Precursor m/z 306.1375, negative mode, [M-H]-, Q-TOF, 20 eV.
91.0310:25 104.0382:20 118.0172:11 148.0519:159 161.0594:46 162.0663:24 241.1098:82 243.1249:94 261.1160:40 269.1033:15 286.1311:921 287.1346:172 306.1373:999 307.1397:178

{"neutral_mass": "307.1445", "candidate_formulas": "C14H18FN5O2 (+1.1 ppm), C16H22ClN3O (-1.2 ppm), C11H22ClF4N3 (+3.1 ppm), C17H25NS2 (+6.3 ppm); 24 CHNOPSFCl formulas within 10 ppm", "formula": "C14H18FN5O2", "precursor_ion": "C14H17FN5O2-", "fragments": "286.1311 C14H16N5O2-; 243.1249 C13H15N4O-; 148.0519 C7H6N3O-", "neutral_losses": "FH (hydrogen fluoride) to 286.1311", "smiles": "C(N)(=O)CN1CC(F)CC1CN(C)C(=O)c1cc(C#N)c[nH]1"}
